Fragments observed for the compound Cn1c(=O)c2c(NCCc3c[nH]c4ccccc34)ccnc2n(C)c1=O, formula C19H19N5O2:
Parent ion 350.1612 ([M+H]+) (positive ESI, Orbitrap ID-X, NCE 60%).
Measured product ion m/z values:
#m/e,RA (%),Ion
117.0695,9.2,
123.0549,2.4,
143.0726,5.4,C10H9N+
144.0804,100.0,C10H10N+
150.0658,24.5,C7H8N3O+
155.0601,2.2,
207.0875,61.3,C9H11N4O2+
219.0878,3.0,C10H11N4O2+
